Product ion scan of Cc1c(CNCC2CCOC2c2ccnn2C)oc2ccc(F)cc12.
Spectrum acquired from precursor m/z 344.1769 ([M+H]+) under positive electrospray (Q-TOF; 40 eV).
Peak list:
115.0544 4 C9H7+
135.0600 3 C9H8F+
137.0714 7 C7H9N2O+
151.0870 5 C8H11N2O+
153.1030 2
163.0558 100 C10H8FO+
Ion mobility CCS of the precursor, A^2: 173.2
